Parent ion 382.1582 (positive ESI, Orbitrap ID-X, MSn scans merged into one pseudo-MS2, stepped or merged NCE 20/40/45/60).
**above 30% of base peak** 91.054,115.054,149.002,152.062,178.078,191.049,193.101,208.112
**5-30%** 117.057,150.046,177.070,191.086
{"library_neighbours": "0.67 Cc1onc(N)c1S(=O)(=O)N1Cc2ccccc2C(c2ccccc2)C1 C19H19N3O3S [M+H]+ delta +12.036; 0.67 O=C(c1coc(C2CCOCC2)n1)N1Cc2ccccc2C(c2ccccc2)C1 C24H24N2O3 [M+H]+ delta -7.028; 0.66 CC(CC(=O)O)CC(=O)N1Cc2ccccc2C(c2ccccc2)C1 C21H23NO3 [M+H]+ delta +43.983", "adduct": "[M+H]+", "candidate_formulas": "C12H27Cl2F2N5O2 (-0.2 ppm), C21H23N3O2S (-0.5 ppm), C23H24ClNO2 (+3.6 ppm), C12H23F4N3O6 (-3.6 ppm), C22H24NO3P (+4.0 ppm); 48 CHNOPSFCl formulas within 5 ppm", "formula": "C21H23N3O2S", "fragments": "208.112 C15H14N+, 193.101 C15H13+, 178.078 C14H10+, 115.054 C9H7+, 91.054 C7H7+", "groups": "sulfonamide, benzene ring, imidazole", "smiles": "CC(C)n1cnc(S(=O)(=O)N2Cc3ccccc3C(c3ccccc3)C2)c1"}
